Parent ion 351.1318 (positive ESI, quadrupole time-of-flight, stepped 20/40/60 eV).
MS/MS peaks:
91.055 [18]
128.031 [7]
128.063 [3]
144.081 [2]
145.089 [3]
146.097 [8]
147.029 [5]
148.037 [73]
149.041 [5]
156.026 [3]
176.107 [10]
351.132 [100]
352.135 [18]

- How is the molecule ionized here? [M+H]+
- Write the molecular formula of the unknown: C18H17F3N2O2
- Connectivity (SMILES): O=C(c1ccncc1C(F)(F)F)N1CCC(CO)(c2ccccc2)C1
